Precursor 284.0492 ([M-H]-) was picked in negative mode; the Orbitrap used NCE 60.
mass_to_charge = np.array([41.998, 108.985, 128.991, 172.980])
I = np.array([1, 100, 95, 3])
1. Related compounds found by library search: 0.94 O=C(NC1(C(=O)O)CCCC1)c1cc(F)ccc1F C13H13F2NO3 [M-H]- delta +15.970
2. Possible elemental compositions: C11H15ClF3NS (-0.4 ppm), C9H12ClN7S (+0.5 ppm), C13H13ClFNO3 (-1.1 ppm), C7H14ClFN5O2P (+2.5 ppm), C9H14F2NO5P (-4.5 ppm); 19 CHNOPSFCl formulas within 5 ppm
3. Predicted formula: C13H13ClFNO3
4. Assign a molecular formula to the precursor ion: C13H12ClFNO3-
5. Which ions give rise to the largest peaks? 128.991 C6H3ClF-; 108.985 C6H2Cl-
6. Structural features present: carboxylic acid, amide, benzene ring, pyrrolidine, aryl fluoride, aryl chloride
7. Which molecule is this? 1-(4-chloro-2-fluorobenzoyl)-3-methylpyrrolidine-3-carboxylic acid
8. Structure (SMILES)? CC1(C(=O)O)CCN(C(=O)c2ccc(Cl)cc2F)C1
